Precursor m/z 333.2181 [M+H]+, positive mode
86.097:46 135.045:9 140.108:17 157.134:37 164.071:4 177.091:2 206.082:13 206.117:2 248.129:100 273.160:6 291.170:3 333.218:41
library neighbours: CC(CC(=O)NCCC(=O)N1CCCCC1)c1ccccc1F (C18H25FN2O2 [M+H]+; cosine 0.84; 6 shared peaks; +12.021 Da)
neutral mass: 332.2100
candidate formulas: C12H28N8OS (+0.4 ppm), C19H28N2O3 (+2.5 ppm), C17H25FN6 (-5.0 ppm); 19 CHNOPSFCl formulas within 10 ppm
formula: C19H28N2O3
fragments: 273.160 C16H21N2O2+, 248.129 C14H18NO3+, 206.082 C11H12NO3+, 164.071 C9H10NO2+, 157.134 C8H17N2O+, 140.108 C8H14NO+, 135.045 C8H7O2+, 86.097 C5H12N+
neutral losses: C5H11N (piperidine) to 248.129
rdbe: 7
smiles: c1cccc(CC(=O)NCCC(=O)N2CCCCC2)c1OC(C)C
name: N-[3-oxo-3-(piperidin-1-yl)propyl]-2-[2-(propan-2-yloxy)phenyl]acetamide
instrument: Bruker timsTOF Pro 2
collision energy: 20 eV
ccs: 184.0
